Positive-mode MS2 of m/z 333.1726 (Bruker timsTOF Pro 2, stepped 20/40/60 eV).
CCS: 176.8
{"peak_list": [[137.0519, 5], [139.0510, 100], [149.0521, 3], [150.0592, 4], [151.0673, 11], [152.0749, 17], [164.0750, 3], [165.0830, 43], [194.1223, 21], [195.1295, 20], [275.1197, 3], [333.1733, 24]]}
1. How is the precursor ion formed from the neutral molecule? [M+H]+
2. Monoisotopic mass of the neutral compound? 332.1649
3. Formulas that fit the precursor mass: C19H25ClN2O (-0.7 ppm), C12H24F4N4S (-1.4 ppm), C17H21FN4O2 (+1.4 ppm), C14H25FN4O2S (-8.7 ppm); 40 CHNOPSFCl formulas within 10 ppm
4. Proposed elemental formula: C17H21FN4O2
5. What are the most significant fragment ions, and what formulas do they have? 195.1295 C11H16FN2+, 194.1223 C11H15FN2+, 165.0830 C9H10FN2+, 152.0749 C8H9FN2+, 139.0510 C6H7N2O2+
6. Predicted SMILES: CCCN1CCN(C(=O)CCc2nc(C)no2)c2cc(F)ccc21
7. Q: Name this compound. 1-(7-fluoro-4-propyl-1,2,3,4-tetrahydroquinoxalin-1-yl)-3-(3-methyl-1,2,4-oxadiazol-5-yl)propan-1-one
